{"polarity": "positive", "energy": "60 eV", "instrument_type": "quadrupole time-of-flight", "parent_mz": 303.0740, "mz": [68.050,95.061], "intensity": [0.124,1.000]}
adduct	[M+H]+
formula	C14H14N4S2
smiles	n1cnc2sc3c(c2c1SCc1cn(C)cn1)CCC3
